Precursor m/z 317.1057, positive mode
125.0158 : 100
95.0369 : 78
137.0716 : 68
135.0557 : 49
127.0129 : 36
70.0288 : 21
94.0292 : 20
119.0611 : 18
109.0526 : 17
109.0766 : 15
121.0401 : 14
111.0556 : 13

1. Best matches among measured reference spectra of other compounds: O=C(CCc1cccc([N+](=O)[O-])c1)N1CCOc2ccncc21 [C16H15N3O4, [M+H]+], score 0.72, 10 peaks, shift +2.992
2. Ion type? [M+H]+
3. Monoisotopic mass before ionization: 316.0979
4. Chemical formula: C17H17ClN2O2
5. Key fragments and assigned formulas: 137.0716 C7H9N2O+, 135.0557 C7H7N2O+, 125.0158 C7H6Cl+
6. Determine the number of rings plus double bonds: 10
7. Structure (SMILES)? CC(Cc1ccc(Cl)cc1)C(=O)N1CCOc2ccncc21
8. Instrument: Bruker timsTOF Pro 2
9. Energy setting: 60 eV
10. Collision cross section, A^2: 169.7
